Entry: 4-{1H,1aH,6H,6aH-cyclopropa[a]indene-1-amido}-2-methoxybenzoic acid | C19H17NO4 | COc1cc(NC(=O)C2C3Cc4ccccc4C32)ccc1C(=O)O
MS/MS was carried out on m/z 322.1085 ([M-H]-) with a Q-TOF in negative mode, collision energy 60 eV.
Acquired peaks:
strong (>30%): 107.0383 [C6H5NO-] 134.0246 [C7H4NO2-]
medium (5-30%): 122.0608 [C7H8NO-] 128.0625 [C10H8-] 129.0704 [C10H9-]
weak (<5%): 80.0272 [C5H4O-] 127.0547 [C10H7-] 262.0880 [C17H12NO2-]
